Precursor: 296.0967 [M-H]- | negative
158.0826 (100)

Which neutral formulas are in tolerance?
C14H19NO4S (+1.7 ppm), C11H20FNO5S (-2.2 ppm), C10H18F2N3O3P (-4.7 ppm), C15H20FNS2 (+6.2 ppm), C11H23NO4S2 (-9.7 ppm); 32 CHNOPSFCl formulas within 10 ppm
What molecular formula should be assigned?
C14H19NO4S
Structure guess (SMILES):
Cc1ccc(CC(=O)N(CC(=O)O)C2CCOCC2)s1
Instrument:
Bruker timsTOF Pro 2
CE:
stepped 20/40/60 eV
Collision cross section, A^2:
176.2
